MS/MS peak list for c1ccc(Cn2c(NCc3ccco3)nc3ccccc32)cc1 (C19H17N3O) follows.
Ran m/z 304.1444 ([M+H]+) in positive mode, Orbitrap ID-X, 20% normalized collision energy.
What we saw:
81.033 100
91.054 10
236.119 11
304.146 90
